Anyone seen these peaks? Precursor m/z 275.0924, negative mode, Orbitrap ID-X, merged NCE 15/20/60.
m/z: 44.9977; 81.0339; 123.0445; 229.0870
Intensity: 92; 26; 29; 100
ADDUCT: [M+HCOO]-
CANDIDATE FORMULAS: C14H14O3 (-0.4 ppm), C12H16F2S (+0.5 ppm), C5H16FN4O3P (-0.9 ppm), C7H14N6OS (-3.4 ppm), C9H17F3OS (-4.4 ppm); 8 CHNOPSFCl formulas within 5 ppm
FORMULA: C14H14O3
NEUTRAL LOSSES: CH2O2 (formic acid from the adduct) to 229.0870
CLASS: Stilbenes
NP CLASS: Shikimates and Phenylpropanoids > Stilbenoids
SMILES: Oc1ccc(CCc2cc(O)cc(O)c2)cc1
NAME: Dihydroresveratrol
REPORTED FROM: Hydrangea serrata, Hydrangea macrophylla
